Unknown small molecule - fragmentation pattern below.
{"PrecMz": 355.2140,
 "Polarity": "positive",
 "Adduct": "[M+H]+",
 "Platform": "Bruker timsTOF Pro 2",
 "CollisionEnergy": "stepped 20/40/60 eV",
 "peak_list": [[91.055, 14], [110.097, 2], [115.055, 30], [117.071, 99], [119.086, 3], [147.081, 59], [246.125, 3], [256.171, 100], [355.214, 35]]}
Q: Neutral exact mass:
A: 354.2056
Q: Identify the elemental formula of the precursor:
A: C20H27N4O2+
Q: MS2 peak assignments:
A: 256.171 C17H22NO+; 147.081 C10H11O+; 117.071 C9H9+
Q: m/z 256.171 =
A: C17H22NO+
Q: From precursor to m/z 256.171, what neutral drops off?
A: C3H5N3O
Q: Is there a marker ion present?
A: 91.055 = benzyl/tropylium
Q: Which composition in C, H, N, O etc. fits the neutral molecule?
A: C20H26N4O2
Q: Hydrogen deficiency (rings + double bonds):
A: 10
Q: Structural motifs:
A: tertiary amine, benzene ring, pyrrolidine
Q: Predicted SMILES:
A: C1CN(Cc2cccc3c2CCOC3)C(c2n[nH]c(=O)n2C)C1C1CC1
